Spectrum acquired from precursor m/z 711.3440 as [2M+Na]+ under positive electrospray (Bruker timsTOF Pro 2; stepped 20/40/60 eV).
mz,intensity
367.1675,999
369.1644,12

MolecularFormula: C16H28N2O4S
